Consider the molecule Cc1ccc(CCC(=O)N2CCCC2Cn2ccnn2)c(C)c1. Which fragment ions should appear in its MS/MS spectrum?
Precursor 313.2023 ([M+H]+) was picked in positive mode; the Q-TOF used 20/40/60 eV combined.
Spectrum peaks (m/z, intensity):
mz | 244.1699 | 119.0860 | 91.0547 | 84.0812 | 117.0703 | 104.0623 | 103.0546
Rel. Int. | 100 | 83 | 10 | 7 | 3 | 2 | 2
annotation | C16H22NO+ | C9H11+ | C7H7+ | C5H10N+ | C9H9+ | C8H8+ | C8H7+
